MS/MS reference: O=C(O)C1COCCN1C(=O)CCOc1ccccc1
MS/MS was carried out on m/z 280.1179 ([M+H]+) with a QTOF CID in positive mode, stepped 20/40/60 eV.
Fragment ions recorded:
Short (0-5%): [103.055 [C8H7+] / 262.108 [C14H16NO4+]]
Medium (5-30%): [79.055 [C6H7+] / 130.051 [C5H8NO3+] / 186.078 [C8H12NO4+] / 234.113 [C13H16NO3+] / 280.119 [C14H18NO5+]]
Tall (30-100%): [77.040 [C6H5+] / 86.061 [C4H8NO+] / 107.050 [C7H7O+] / 132.067 [C5H10NO3+] / 149.061 [C9H9O2+]]
CCS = 163.9
